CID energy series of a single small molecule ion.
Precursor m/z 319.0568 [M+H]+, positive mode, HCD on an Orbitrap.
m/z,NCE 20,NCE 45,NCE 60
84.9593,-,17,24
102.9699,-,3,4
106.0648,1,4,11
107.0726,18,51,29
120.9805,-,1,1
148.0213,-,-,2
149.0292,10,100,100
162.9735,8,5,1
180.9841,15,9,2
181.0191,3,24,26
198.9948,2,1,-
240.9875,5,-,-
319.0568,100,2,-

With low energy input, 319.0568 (C15H15N2O2S2+) is the prominent product ion; with high energy input, 149.0292 (C8H7NS+) is.
Q: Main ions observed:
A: 149.0292 C8H7NS+, 107.0726 C7H9N+, 106.0648 C7H8N+
Q: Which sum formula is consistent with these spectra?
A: C15H14N2O2S2
Q: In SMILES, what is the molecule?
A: Cc1nc2ccc(S(=O)(=O)Nc3ccccc3C)cc2s1
